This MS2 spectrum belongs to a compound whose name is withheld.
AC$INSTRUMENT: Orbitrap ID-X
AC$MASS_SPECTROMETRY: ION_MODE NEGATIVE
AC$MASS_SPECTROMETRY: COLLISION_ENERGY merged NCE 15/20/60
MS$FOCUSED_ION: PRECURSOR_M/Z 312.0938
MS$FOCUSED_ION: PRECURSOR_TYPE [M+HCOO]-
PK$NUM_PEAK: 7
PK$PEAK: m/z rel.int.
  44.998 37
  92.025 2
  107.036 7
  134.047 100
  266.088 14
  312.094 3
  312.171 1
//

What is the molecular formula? C10H13N5O4
Elucidated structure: Nc1ncnc2c1ncn2C1OC(CO)C(O)C1O
Reported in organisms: Crocus sativus, Ophiocordyceps sinensis, Panax ginseng and others
